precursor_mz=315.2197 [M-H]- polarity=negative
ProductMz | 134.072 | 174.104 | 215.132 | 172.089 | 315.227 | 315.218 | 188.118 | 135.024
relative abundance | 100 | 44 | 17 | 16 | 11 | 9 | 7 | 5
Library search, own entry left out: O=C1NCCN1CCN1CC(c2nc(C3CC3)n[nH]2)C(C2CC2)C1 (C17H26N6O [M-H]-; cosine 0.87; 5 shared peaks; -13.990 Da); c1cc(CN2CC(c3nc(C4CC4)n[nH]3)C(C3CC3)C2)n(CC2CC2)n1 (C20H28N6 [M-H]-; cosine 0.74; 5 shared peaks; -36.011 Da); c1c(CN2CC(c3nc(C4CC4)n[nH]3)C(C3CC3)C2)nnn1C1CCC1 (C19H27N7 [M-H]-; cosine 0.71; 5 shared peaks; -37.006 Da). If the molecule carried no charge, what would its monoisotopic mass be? 316.2263. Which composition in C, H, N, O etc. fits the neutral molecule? C18H28N4O. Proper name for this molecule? 3-cyclopropyl-5-[(3R,4R)-4-cyclopropyl-1-[(oxan-4-yl)methyl]pyrrolidin-3-yl]-1H-1,2,4-triazole. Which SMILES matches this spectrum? C1CC(CN2CC(c3nc(C4CC4)n[nH]3)C(C3CC3)C2)CCO1. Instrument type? Bruker timsTOF Pro 2. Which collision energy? 60 eV. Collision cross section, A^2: 190.5.
